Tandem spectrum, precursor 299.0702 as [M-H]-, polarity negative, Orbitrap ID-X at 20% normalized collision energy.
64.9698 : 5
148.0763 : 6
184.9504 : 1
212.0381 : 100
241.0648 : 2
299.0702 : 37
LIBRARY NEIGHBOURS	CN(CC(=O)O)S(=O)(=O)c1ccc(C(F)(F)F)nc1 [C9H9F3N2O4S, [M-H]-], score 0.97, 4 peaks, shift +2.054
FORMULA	C12H16N2O5S
FRAGMENTS	212.0381 C9H10NO3S-, 148.0763 C9H10NO-, 64.9698 HO2S-
SMILES	CC(=O)Nc1ccc(C)c(S(=O)(=O)N(C)CC(=O)O)c1
